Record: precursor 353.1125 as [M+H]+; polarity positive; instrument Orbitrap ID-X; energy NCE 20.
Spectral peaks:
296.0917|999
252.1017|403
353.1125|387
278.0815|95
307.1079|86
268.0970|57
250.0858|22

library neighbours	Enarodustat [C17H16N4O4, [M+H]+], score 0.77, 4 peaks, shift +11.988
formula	C19H16N2O5
precursor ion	C19H17N2O5+
fragments	307.1079 C18H15N2O3+, 278.0815 C17H12NO3+, 252.1017 C16H14NO2+
name	Roxadustat
smiles	Cc1nc(C(=O)NCC(=O)O)c(O)c2ccc(Oc3ccccc3)cc12
